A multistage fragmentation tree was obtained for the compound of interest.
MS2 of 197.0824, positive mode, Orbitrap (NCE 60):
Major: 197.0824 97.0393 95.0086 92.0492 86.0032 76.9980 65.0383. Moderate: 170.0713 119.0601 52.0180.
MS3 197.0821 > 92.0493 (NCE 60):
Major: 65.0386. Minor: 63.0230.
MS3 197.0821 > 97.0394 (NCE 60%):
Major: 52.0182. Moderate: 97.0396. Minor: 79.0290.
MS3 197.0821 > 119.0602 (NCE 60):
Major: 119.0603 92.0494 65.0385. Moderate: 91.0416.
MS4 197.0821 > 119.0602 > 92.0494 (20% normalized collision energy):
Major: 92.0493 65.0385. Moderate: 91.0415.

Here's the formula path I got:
C11H9N4+ -(C5H3N3)-> C6H6N+
C11H9N4+ -(C4H2N2)-> C7H7N2+ -(CHN)-> C6H6N+
1. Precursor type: [M+H-H2O]+
2. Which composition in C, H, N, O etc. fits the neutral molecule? C11H10N4O
3. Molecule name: BG45
4. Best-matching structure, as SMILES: O=C(Nc1ccccc1N)c1cnccn1
